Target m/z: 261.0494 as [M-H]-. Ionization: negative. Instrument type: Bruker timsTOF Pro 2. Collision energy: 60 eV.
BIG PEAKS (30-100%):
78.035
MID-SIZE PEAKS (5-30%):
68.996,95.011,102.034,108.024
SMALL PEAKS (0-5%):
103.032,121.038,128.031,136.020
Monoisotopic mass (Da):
262.0565
Precursor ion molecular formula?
C10H8F3N2O3-
Neutral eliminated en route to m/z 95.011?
C7H6N2O3
Write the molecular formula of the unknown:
C10H9F3N2O3
Propose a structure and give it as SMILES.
O=C(O)CC(NC(=O)c1ccncc1)C(F)(F)F
What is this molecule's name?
4,4,4-trifluoro-3-[(pyridin-4-yl)formamido]butanoic acid
